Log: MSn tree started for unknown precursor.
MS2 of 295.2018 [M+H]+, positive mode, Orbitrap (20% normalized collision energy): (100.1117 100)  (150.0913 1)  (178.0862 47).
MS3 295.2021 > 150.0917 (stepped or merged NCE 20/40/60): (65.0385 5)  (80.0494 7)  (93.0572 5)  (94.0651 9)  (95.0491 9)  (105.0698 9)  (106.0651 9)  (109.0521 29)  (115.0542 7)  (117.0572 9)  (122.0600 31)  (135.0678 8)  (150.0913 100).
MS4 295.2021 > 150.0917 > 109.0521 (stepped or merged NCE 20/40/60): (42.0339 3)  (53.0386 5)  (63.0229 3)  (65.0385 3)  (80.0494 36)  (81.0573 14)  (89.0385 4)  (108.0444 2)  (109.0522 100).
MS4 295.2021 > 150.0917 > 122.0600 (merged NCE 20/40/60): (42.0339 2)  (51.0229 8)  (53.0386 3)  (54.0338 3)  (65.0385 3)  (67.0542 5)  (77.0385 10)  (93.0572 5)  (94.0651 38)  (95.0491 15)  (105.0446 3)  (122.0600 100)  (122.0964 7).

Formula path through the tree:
C16H27N2O3+ -(C7H15NO2)-> C9H12NO+ -(C3H5)-> C6H7NO+
C16H27N2O3+ -(C7H15NO2)-> C9H12NO+ -(C2H4)-> C7H8NO+
FORMULA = C16H26N2O3
CLASS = Benzene and substituted derivatives / Benzoic acids and derivatives
SMILES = CCCOc1cc(N)ccc1C(=O)OCCN(CC)CC
NAME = Propoxycaine
